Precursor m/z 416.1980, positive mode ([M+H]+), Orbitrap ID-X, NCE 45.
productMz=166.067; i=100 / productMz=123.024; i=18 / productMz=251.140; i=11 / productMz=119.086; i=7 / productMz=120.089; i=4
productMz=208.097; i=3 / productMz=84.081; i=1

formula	C22H26FN3O4
class	Organoheterocyclic compounds > Diazinanes > Piperazines
name	Flesinoxan
smiles	O=C(NCCN1CCN(c2cccc3c2OCC(CO)O3)CC1)c1ccc(F)cc1
